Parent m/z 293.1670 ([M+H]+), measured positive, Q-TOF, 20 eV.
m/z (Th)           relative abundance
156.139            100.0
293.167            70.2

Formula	C16H21FN2O2
Precursor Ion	C16H22FN2O2+
Name	{1-[(6-fluoro-1,3-benzoxazol-2-yl)methyl]-3-propylpyrrolidin-3-yl}methanol
Smiles	CCCC1(CO)CCN(Cc2nc3ccc(F)cc3o2)C1
